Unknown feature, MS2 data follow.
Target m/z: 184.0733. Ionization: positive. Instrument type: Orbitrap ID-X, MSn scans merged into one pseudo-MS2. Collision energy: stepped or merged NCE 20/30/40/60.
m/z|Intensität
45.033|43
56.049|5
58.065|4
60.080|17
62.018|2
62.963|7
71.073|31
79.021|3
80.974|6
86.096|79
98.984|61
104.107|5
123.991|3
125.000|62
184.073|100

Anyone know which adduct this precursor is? [M]+. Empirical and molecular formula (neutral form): C5H15NO4P+. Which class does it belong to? Organic nitrogen compounds > Organonitrogen compounds. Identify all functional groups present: quaternary ammonium; phosphate. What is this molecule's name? phosphocholine. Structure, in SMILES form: C[N+](C)(C)CCOP(=O)(O)O. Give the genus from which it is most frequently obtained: Homo.
